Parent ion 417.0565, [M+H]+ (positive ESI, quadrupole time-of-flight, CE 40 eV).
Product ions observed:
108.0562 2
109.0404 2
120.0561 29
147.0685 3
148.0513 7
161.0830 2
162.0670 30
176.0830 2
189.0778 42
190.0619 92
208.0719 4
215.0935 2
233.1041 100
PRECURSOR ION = C18H18BrN4O3+
FORMULA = C18H17BrN4O3
GROUPS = amide, benzene ring, pyrazole, aryl bromide
SMILES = Cc1oc(-c2cnn(C)c2)nc1C(=O)N1CCOc2ccc(Br)cc2C1
